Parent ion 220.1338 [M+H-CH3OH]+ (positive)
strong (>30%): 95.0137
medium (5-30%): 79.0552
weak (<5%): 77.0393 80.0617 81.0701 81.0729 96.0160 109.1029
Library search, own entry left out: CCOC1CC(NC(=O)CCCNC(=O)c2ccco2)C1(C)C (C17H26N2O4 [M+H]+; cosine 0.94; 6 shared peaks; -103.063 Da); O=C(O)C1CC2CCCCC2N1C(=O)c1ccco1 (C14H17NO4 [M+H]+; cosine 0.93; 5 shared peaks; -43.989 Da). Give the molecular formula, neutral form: C14H21NO3. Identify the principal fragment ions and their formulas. 109.1029 C8H13+, 95.0137 C5H3O2+, 79.0552 C6H7+. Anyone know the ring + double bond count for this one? 5. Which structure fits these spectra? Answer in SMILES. COC1(CNC(=O)c2ccco2)CCC(C)CC1. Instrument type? Bruker timsTOF Pro 2. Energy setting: 60 eV.
